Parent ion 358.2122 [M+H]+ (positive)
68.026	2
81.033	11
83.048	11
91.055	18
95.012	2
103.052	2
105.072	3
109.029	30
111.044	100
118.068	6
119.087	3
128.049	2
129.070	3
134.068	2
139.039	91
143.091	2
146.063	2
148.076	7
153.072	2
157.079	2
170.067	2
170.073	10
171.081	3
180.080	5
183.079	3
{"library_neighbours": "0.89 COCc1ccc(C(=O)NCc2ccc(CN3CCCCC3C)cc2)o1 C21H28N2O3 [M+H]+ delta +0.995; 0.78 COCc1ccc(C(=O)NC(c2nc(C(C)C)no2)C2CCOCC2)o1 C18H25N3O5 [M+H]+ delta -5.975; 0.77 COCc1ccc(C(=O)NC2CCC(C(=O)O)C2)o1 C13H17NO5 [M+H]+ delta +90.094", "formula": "C20H27N3O3", "diagnostic_ions": "91.055 = benzyl/tropylium", "smiles": "COCc1ccc(C(=O)NCc2ccc(CN3CCN(C)CC3)cc2)o1", "instrument": "Bruker timsTOF Pro 2", "collision_energy": "60 eV", "ccs": "180.6"}
